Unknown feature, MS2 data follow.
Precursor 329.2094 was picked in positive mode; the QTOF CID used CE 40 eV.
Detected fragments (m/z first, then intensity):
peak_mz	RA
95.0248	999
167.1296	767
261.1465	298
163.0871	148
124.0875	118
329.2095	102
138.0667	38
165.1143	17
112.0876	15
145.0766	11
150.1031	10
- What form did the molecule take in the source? [M+H]+
- Monoisotopic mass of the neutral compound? 328.2012
- What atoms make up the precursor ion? C17H25N6O+
- Proposed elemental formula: C17H24N6O
- Substructure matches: amide; pyrazole
- Molecular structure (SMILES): CC(C)c1nnc2n1CCN(C(=O)c1ccnn1C1CCCC1)C2
